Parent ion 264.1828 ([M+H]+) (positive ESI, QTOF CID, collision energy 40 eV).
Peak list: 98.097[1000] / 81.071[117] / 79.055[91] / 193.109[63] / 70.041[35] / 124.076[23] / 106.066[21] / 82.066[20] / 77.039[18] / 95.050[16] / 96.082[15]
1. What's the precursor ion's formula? C13H22N5O+
2. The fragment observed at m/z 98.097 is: C6H12N+
3. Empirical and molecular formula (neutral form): C13H21N5O
4. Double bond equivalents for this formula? 6
5. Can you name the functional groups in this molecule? urea, piperidine
6. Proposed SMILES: C=CC(C)NC(=O)N1CCC(Cn2cncn2)CC1
